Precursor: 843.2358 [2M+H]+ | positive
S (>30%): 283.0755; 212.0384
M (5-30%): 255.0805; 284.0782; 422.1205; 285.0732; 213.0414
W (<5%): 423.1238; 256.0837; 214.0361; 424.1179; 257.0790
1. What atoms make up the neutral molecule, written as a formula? C19H23N3O4S2
2. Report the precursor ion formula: C38H47N6O8S4+
3. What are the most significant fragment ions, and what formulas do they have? 422.1205 C19H24N3O4S2+, 212.0384 C9H10NO3S+
4. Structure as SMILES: O=C(CN(C)C(=O)c1cccc(S(=O)(=O)N(C)C)c1)Nc1ccccc1SC
5. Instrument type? Bruker timsTOF Pro 2
6. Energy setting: 20/40/60 eV combined
7. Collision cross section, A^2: 282.3
